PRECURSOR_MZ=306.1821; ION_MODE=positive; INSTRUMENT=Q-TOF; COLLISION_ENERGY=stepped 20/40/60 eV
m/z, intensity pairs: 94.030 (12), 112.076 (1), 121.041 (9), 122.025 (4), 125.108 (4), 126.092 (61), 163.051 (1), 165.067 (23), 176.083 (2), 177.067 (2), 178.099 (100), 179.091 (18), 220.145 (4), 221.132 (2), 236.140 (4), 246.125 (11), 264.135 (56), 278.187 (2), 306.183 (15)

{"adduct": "[M+H]+", "fragments": "264.135 C13H18N3O3+; 246.125 C13H16N3O2+; 178.099 C9H12N3O+; 165.067 C8H9N2O2+; 126.092 C7H12NO+; 122.025 C6H4NO2+; 121.041 C6H5N2O+; 94.030 C5H4NO+", "formula": "C16H23N3O3", "smiles": "CC(C)Oc1cccc(C(=O)N2CCN(C)C(=O)C2(C)C)n1"}
